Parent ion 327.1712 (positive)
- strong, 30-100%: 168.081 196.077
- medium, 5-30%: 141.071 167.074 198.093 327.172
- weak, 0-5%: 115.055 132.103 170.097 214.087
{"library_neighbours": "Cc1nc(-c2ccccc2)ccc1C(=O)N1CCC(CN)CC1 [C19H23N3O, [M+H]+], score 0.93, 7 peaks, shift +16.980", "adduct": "[M+H]+", "neutral_mass": "326.1630", "formula": "C19H22N2O3", "smiles": "COC1CC(CO)N(C(=O)c2ccc(-c3ccccc3)nc2C)C1", "instrument": "Bruker timsTOF Pro 2", "collision_energy": "40 eV", "ccs": "181.4"}
